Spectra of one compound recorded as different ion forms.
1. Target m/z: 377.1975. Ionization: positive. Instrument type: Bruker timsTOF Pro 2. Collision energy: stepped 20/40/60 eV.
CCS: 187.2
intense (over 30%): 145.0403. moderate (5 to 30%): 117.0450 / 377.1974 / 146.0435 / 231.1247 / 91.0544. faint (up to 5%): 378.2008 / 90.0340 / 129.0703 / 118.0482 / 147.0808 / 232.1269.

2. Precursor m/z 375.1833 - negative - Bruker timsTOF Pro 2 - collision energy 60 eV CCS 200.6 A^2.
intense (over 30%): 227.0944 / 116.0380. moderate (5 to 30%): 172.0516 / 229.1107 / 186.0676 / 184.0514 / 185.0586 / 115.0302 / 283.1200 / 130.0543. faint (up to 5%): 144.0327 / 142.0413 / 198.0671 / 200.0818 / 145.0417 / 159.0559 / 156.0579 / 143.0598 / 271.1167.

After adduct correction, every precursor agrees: 376.1902 from 377.1975 as [M+H]+; 376.1906 from 375.1833 as [M-H]-.
Q: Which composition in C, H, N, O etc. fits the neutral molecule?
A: C22H24N4O2
Q: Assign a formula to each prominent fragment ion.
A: from the [M-H]- precursor, 229.1107 C12H13N4O-, 227.0944 C12H11N4O-, 186.0676 C10H8N3O-, 172.0516 C9H6N3O-, 116.0380 C7H4N2-
Q: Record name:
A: 1-[4-(1H-1,3-benzodiazole-5-carbonyl)piperazin-1-yl]-4-phenylbutan-1-one
Q: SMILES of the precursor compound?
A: O=C(CCCc1ccccc1)N1CCN(C(=O)c2ccc3[nH]cnc3c2)CC1
